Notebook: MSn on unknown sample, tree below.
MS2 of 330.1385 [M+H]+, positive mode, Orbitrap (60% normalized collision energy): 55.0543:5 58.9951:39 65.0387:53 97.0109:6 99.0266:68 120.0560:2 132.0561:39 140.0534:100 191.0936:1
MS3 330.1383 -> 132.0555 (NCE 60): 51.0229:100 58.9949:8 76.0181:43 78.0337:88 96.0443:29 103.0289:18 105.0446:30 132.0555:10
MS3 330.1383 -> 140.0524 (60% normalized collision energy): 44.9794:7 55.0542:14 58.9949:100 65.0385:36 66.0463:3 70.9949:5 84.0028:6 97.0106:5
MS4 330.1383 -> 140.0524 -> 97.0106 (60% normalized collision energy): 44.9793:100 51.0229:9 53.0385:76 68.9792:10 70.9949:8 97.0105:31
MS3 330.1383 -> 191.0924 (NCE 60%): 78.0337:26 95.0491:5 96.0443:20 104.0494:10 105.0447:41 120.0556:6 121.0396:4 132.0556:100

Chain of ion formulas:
C16H20N5OS+ -(C9H14N2OS)-> C7H6N3+
C16H20N5OS+ -(C9H10N4O)-> C7H10NS+ -(C2H5N)-> C5H5S+
C16H20N5OS+ -(C7H9NS)-> C9H11N4O+
Deduce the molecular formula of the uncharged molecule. C16H19N5OS. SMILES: c1cnc2c(c1)cnn2CC(=O)N(C)C(C)c1sc(C)nc1C.
